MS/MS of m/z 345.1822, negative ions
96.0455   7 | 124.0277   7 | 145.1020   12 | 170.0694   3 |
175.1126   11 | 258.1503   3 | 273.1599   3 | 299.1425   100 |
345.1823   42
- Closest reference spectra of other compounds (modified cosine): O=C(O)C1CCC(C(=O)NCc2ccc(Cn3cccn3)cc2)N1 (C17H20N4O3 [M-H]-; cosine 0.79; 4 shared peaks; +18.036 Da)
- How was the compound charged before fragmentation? [M-H]-
- What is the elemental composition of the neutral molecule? C19H26N2O4
- Major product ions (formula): 299.1425 C17H19N2O3-, 175.1126 C12H15O-, 145.1020 C11H13-, 124.0277 C5H4N2O2-, 96.0455 C5H6NO-
- Annotated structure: Cc1ccccc1C1(CNC(=O)C2CCC(C(=O)O)N2)CCOCC1
- MS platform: Bruker timsTOF Pro 2
- Energy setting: 40 eV
- CCS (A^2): 180.4
